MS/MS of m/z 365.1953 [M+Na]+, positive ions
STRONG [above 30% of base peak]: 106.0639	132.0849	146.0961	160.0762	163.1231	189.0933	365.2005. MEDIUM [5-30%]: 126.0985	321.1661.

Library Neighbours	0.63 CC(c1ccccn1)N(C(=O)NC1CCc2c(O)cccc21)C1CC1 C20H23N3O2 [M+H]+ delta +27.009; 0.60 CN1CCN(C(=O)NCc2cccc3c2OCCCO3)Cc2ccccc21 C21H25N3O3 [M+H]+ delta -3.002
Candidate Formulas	C19H26N4O2 (+1.5 ppm), C15H31FO7 (+2.0 ppm), C9H27FN10OS (-3.9 ppm), C14H32FN2O4P (-6.7 ppm); 34 CHNOPSFCl formulas within 10 ppm
Formula	C19H26N4O2
Fragments	321.1661 C17H22N4NaO+; 146.0961 C10H12N+; 106.0639 C5H9NNa+
Groups	amide, aniline nitrogen, benzene ring
Smiles	CCc1noc(-c2ccc(C)c(NC3CCC(NC(C)=O)CC3)c2)n1
Instrument	Bruker timsTOF Pro 2
Collision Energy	40 eV
Ccs	194.0
